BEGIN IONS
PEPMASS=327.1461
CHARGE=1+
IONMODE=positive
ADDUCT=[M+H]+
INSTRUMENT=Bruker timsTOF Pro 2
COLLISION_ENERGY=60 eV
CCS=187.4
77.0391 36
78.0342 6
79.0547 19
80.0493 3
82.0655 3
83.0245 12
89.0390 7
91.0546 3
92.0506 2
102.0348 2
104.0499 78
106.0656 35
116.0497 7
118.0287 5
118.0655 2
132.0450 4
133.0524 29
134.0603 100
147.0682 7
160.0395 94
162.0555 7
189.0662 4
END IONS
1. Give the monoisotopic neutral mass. 326.1379
2. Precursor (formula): C17H19N4O3+
3. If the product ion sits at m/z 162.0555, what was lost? C8H11N3O
4. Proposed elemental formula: C17H18N4O3
5. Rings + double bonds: 11
6. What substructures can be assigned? amide, pyridine, piperidine, furan
7. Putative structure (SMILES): Cc1ccc2oc(C(=O)N3CCC(c4nc(C)no4)CC3)cc2n1
